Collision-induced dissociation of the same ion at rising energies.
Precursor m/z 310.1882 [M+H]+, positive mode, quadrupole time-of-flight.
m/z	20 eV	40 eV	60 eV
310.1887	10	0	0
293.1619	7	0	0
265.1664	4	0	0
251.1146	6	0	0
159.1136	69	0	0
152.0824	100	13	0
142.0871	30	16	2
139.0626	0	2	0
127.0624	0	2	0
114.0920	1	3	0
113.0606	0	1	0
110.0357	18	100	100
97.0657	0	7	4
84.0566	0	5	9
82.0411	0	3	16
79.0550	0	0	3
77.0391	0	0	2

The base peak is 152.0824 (C7H10N3O+) when the collision energy is low and 110.0357 (C4H4N3O+) when it is high.
1. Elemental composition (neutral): C14H23N5O3
2. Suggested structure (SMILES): CC(C)n1nccc1NC(=O)NCC1(C(N)=O)CCOCC1
